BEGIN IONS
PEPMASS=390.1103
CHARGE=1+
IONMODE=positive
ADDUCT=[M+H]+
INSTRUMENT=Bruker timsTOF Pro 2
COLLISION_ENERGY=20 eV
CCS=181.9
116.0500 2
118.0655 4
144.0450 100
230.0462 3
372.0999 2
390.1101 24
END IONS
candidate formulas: C16H18F3N3O3S (+2.4 ppm), C13H17ClF5N5O (-3.0 ppm), C16H24NO6PS (-8.2 ppm); 149 CHNOPSFCl formulas within 10 ppm
formula: C16H18F3N3O3S
precursor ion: C16H19F3N3O3S+
fragments: 118.0655 C8H8N+
smiles: O=C(NCC1CCN(S(=O)(=O)C(F)(F)F)CC1)c1cccc2cc[nH]c12
